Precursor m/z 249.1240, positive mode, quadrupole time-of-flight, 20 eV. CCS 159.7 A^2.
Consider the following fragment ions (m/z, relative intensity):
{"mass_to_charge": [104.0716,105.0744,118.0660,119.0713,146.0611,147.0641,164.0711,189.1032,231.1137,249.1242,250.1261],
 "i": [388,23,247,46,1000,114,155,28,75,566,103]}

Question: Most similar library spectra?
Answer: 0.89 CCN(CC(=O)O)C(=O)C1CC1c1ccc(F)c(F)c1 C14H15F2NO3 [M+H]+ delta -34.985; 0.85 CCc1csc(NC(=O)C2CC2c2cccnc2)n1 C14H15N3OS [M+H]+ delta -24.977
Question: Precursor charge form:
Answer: [M+H]+
Question: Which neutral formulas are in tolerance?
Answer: C13H16N2O3 (+2.5 ppm), C11H18F2N2S (+3.4 ppm), C7H17N6O2P (+6.7 ppm), C8H16F4N2O2 (+7.8 ppm); 11 CHNOPSFCl formulas within 10 ppm
Question: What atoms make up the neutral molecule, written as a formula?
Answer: C13H16N2O3
Question: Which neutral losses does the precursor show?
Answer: H2O (water) to 231.1137
Question: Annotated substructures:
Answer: carboxylic acid, amide, pyridine
Question: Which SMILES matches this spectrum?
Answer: CN(CCC(=O)O)C(=O)C1CC1c1cccnc1
